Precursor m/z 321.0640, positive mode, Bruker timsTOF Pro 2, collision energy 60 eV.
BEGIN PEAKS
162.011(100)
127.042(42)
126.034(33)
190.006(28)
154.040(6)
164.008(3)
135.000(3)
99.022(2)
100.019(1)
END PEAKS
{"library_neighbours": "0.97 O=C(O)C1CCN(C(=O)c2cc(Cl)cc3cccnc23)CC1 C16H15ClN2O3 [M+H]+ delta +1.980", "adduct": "[M+H]+", "neutral_mass": "320.0564", "formula": "C15H13ClN2O4", "fragments": "190.006 C10H5ClNO+, 162.011 C9H5ClN+, 127.042 C9H5N+, 126.034 C9H4N+", "smiles": "c1(Cl)ccc(C(=O)N2CCOC(C(=O)O)C2)c2ncccc12"}
